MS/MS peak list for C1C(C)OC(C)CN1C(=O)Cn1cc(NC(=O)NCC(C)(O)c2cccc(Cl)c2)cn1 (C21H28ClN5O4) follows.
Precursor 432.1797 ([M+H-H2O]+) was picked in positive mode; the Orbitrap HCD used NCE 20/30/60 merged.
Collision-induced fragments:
{mz=116.062 rel_int=18 ion=C9H8+, mz=122.035 rel_int=26 ion=C5H4N3O+, mz=130.065 rel_int=35 ion=C9H8N+, mz=131.069 rel_int=19, mz=168.058 rel_int=100 ion=C9H11ClN+, mz=182.093 rel_int=29 ion=C8H12N3O2+, mz=265.130 rel_int=60 ion=C12H17N4O3+, mz=432.181 rel_int=26 ion=C21H27ClN5O3+}
